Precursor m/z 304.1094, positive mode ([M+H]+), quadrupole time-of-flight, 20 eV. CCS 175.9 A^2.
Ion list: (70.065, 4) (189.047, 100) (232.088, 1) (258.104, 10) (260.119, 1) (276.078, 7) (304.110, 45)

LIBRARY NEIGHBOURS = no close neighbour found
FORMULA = C15H14FN3O3
NEUTRAL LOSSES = C2H4 (ethylene) to 276.078, CH2O2 (formic acid (or H2O + CO)) to 258.104
SMILES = O=C(NC1(C(=O)O)CCC1)c1ccc(-n2cccn2)c(F)c1
